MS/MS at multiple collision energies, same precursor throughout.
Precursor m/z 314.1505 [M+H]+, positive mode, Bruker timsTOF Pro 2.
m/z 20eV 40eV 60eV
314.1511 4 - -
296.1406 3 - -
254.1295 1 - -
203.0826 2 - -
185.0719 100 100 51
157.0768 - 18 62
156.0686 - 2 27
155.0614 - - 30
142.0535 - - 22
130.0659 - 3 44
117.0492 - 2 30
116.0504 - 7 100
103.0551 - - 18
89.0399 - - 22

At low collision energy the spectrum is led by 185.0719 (C11H9N2O+); at high energy, 116.0504 (C8H6N+) takes over.
Suggest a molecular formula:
C17H19N3O3
Tentative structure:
c1(C(=O)N2CCCC2CC(=O)O)ccc(-n2ccc(C)n2)cc1
Which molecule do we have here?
2-[(2S)-1-[4-(3-methyl-1H-pyrazol-1-yl)benzoyl]pyrrolidin-2-yl]acetic acid
